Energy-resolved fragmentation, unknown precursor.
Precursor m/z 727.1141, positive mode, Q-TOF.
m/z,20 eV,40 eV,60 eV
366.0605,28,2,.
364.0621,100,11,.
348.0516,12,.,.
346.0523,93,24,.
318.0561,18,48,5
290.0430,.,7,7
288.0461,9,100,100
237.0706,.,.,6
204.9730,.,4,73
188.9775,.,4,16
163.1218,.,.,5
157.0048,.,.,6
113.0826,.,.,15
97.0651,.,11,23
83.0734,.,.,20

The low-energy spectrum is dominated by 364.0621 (C14H19ClNO6S+), the high-energy spectrum by 288.0461 (C12H15ClNO3S+).
{"adduct": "[2M+H]+", "fragments": "364.0621 C14H19ClNO6S+; 318.0561 C13H17ClNO4S+; 288.0461 C12H15ClNO3S+; 113.0826 C6H11NO+; 97.0651 C6H9O+; 83.0734 C5H9N+", "formula": "C14H18ClNO6S", "smiles": "COc1cc(Cl)ccc1S(=O)(=O)NCC1(C(=O)O)CCOCC1"}
